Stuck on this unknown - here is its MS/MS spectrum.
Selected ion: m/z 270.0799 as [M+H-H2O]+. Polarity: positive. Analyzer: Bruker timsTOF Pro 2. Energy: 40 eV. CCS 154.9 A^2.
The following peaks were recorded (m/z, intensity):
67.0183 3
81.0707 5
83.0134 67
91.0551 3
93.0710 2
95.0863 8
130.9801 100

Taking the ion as [M+H-H2O]+, the neutral mass is 270.0799 + 17.0033 = 287.0832 Da.
formula_candidates=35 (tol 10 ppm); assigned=C12H17NO5S; error=+1.5 ppm; rdbe=5
My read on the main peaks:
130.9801 C4H3O3S+, loss of C8H13NO
95.0863 C7H11+, loss of C5H5NO4S
83.0134 C4H3O2+, loss of C8H13NO2S
81.0707 C6H9+, loss of C6H7NO4S
These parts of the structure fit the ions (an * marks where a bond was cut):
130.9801 *S(=O)(=O)c1ccco1
95.0863 *CC1CCCCC1*
83.0134 *CCC(*)C(=O)O
81.0707 *C1CCCCC1*
Correct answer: O=C(O)C1CCCCC1CNS(=O)(=O)c1ccco1 with formula C12H17NO5S
